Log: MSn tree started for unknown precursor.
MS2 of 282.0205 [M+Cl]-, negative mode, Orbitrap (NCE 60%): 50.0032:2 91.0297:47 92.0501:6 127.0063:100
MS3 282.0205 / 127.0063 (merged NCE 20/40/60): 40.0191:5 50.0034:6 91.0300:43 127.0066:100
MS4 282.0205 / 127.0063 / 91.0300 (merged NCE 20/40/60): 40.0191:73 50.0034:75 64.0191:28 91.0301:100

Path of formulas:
C12H10Cl2N3O-, minus C7H6ClNO gives C5H4ClN2-, minus ClH gives C5H3N2-
FORMULA: C12H10ClN3O
CLASS: Organoheterocyclic compounds > Pyridines and derivatives > Halopyridines
SMILES: O=C(Nc1ccccc1)Nc1ccnc(Cl)c1
NAME: Forchlorfenuron
